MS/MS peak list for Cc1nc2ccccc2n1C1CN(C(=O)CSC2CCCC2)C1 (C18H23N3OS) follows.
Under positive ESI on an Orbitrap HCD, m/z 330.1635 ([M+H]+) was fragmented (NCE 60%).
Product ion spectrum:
56.050 / 100, 67.054 / 17, 69.070 / 5, 115.058 / 6, 133.077 / 10, 159.092 / 15
